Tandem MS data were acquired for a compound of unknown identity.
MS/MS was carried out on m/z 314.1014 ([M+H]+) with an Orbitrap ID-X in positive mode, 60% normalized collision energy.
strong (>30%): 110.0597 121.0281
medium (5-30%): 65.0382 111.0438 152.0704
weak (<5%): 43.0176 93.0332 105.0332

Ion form [M+H]+; neutral M computed as 314.1014 - 1.0073 = 313.0941.
Got 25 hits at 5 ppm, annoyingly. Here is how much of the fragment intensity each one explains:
C12H16ClN5O3 -0.1 ppm, 100%
C11H16N5O4P +0.4 ppm, 100%
C17H15NO5 -2.9 ppm, 100%
Candidate C17H15NO5 preferred (-2.9 ppm, RDBE 11); candidates such as C12H16ClN5O3 achieve the same coverage only with more heteroatom kinds.
Proposed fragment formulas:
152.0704 C8H10NO2+, loss of C9H6O3
121.0281 C7H5O2+, loss of C10H11NO3
111.0438 C6H7O2+, loss of C11H9NO3
110.0597 C6H8NO+, loss of C11H8O4
93.0332 C6H5O+, loss of C11H11NO4
65.0382 C5H5+, loss of C12H11NO5
For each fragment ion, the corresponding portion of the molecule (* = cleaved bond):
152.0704 *Oc1ccc(NC(C)=O)cc1
110.0597 *Nc1ccc(O*)cc1
Compound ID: Benorilate; molecular formula C17H15NO5; SMILES CC(=O)Nc1ccc(OC(=O)c2ccccc2OC(C)=O)cc1
State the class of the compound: Phenylpropanoids and polyketides / Depsides and depsidones
